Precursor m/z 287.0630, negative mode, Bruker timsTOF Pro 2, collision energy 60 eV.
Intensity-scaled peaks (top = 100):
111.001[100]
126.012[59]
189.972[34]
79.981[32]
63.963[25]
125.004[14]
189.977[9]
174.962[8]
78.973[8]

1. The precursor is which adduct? [M-H]-
2. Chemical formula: C12H17ClN2O2S
3. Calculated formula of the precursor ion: C12H16ClN2O2S-
4. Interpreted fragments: 111.001 C6H4Cl-, 79.981 H2NO2S-, 63.963 O2S-
5. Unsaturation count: 5
6. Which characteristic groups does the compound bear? primary amine, sulfonamide, benzene ring, aryl chloride
7. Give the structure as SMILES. NC1CCCCC1NS(=O)(=O)c1ccc(Cl)cc1
